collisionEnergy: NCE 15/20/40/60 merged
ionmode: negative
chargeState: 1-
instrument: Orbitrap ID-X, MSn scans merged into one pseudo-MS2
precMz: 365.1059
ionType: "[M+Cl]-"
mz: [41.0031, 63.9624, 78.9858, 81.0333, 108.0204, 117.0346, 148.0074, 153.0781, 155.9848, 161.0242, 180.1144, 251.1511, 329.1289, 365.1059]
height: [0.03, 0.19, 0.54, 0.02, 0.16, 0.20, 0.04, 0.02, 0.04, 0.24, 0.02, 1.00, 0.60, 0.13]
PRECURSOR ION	C13H22ClN4O4S-
FRAGMENTS	329.1289 C13H21N4O4S-, 251.1511 C12H19N4O2-, 148.0074 C4H6NO3S-, 108.0204 C4H2N3O-, 78.9858 CH3O2S-, 63.9624 O2S-
NEUTRAL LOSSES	ClH (hydrogen chloride) to 329.1289
FORMULA	C13H22N4O4S
RDBE	5
SMILES	CN(CC(=O)Nc1cnn(CC2CCOCC2)c1)S(C)(=O)=O
